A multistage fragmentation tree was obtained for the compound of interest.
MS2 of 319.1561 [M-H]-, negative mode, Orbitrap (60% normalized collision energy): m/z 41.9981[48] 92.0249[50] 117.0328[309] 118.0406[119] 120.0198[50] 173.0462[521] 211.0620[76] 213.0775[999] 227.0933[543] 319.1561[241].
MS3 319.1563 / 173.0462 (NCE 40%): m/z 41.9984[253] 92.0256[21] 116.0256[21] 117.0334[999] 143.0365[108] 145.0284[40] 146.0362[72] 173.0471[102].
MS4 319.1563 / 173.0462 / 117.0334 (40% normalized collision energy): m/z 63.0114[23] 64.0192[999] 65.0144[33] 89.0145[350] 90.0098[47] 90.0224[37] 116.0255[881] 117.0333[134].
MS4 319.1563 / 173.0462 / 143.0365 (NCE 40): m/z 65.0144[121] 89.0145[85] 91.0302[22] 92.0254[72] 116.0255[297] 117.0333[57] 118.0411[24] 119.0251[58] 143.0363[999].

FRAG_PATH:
C19H19N4O-, minus C11H14 gives C8H5N4O-, minus C2H2NO gives C6H3N3-
C19H19N4O-, minus C11H14 gives C8H5N4O-, minus CH2O gives C7H3N4-
FORMULA	C19H20N4O
SMILES	CC1CN(C(=O)c2cnc3nc[nH]c3c2)CCC1c1ccccc1
NAME	1-{3H-imidazo[4,5-b]pyridine-6-carbonyl}-3-methyl-4-phenylpiperidine
